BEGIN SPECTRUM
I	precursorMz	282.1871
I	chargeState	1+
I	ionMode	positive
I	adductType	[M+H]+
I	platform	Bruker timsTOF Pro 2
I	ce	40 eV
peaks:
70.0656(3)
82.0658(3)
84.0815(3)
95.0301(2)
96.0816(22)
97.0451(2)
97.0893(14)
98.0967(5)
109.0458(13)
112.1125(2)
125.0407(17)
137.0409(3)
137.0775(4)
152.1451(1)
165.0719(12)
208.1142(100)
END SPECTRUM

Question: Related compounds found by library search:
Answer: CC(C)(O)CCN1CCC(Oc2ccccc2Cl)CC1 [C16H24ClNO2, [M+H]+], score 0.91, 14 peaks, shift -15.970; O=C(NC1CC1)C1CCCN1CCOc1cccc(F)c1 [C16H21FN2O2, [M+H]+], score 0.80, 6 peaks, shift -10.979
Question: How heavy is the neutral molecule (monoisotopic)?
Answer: 281.1791
Question: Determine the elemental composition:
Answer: C16H24FNO2
Question: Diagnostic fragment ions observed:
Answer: 109.0458 = fluorobenzyl, 84.0815 = tetrahydropyridinium (piperidine type)
Question: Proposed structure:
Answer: CC(C)(O)CCN1CCC(Oc2cccc(F)c2)CC1
